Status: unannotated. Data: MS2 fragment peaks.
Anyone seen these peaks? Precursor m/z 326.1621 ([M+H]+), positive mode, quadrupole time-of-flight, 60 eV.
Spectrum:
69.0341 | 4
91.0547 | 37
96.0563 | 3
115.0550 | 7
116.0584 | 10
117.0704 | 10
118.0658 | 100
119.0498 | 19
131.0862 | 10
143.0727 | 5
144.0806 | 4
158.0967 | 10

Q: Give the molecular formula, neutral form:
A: C17H19N5O2
Q: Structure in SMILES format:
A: Cc1ccc(-c2nc(CCNC(=O)C(C)n3cncn3)co2)cc1
